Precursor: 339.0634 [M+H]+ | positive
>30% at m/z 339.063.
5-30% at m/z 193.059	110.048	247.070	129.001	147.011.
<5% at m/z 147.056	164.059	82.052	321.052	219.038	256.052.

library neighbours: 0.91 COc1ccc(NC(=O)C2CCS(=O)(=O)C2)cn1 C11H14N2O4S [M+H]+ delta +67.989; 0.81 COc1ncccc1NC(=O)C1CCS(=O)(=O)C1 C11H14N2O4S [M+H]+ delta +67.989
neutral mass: 338.0548
formula: C12H13F3N2O4S
precursor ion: C12H14F3N2O4S+
fragments: 247.070 C10H10F3N2O2+, 193.059 C7H8F3N2O+, 147.011 C5H7O3S+, 129.001 C5H5O2S+, 110.048 C5H6N2O+
smiles: O=C(Nc1ccc(OCC(F)(F)F)nc1)C1CCS(=O)(=O)C1
instrument: Bruker timsTOF Pro 2
collision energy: stepped 20/40/60 eV
